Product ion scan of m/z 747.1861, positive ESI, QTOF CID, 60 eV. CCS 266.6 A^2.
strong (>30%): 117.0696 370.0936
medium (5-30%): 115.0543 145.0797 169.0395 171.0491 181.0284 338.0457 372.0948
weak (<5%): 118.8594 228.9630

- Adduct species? [2M+H]+
- What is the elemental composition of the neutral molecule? C18H16FN3O3S
- Major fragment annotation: 117.0696 C9H9+; 115.0543 C9H7+
- Give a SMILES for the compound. Cc1ccc(F)cc1-c1nnc(NS(=O)(=O)c2ccc3c(c2)CCC3)o1
- Compound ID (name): N-[5-(5-fluoro-2-methylphenyl)-1,3,4-oxadiazol-2-yl]-2,3-dihydro-1H-indene-5-sulfonamide
